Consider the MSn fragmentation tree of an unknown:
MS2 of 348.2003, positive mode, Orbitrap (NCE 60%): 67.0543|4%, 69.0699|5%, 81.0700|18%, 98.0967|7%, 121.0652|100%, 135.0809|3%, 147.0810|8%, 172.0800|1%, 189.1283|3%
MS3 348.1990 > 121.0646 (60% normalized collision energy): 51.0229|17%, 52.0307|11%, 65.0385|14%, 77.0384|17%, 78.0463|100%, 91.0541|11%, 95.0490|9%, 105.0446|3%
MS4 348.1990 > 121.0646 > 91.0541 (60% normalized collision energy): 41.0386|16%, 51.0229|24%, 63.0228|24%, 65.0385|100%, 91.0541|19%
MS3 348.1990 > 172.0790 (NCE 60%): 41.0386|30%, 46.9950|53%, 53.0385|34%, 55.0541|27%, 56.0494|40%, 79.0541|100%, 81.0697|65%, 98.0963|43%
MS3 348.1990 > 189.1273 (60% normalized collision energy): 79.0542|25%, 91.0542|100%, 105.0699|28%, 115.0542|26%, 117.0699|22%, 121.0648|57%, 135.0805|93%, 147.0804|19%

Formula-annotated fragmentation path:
C20H30NO2S+ -(C12H21NOS)-> C8H9O+ -(CH2O)-> C7H7+
C20H30NO2S+ -(C12H16O)-> C8H14NOS+
C20H30NO2S+ -(C7H13NOS)-> C13H17O+
Question: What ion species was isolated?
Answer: [M+H]+
Question: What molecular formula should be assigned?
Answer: C20H29NO2S
Question: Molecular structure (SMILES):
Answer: COc1ccc(C2CCCCN(C(=O)CSC3CCCC3)C2)cc1
